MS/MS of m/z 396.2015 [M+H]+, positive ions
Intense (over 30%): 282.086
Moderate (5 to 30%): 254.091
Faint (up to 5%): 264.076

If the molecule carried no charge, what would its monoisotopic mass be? 395.1933
Formula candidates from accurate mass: C16H34ClN5S2 (-0.5 ppm), C19H24F3N5O (+2.3 ppm), C15H30ClF4N3O2 (-5.2 ppm), C16H25N7O5 (+6.3 ppm); 66 CHNOPSFCl formulas within 10 ppm
Suggest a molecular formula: C19H24F3N5O
Annotate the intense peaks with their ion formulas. 282.086 C13H11F3N3O+, 264.076 C13H9F3N3+, 254.091 C12H11F3N3+
Best-matching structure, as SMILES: CNCC1CCN(C(=O)c2cnn(-c3ccc(C(F)(F)F)cn3)c2C(C)C)C1
Which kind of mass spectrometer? Bruker timsTOF Pro 2
Which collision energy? 40 eV
CCS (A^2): 197.4
